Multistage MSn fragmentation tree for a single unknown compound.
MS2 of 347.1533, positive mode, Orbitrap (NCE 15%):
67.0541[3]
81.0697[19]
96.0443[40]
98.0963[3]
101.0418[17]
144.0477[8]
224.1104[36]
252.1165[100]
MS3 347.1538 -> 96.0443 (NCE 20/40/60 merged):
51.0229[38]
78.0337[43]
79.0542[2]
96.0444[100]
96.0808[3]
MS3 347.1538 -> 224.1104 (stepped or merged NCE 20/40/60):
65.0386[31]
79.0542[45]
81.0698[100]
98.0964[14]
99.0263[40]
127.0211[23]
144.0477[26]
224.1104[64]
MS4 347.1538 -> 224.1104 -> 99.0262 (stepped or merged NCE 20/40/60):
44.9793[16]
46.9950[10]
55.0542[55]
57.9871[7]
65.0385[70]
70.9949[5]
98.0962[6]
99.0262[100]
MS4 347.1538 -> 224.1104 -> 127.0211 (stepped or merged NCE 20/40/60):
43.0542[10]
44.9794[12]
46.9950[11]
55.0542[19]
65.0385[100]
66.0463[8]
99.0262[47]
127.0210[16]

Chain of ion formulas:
C17H23N4O2S+ -(C12H17N3OS)-> C5H6NO+
{"adduct": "[M+H]+", "formula": "C17H22N4O2S", "smiles": "CCCc1nnsc1C(=O)NC1CCC(Oc2ccccn2)CC1"}
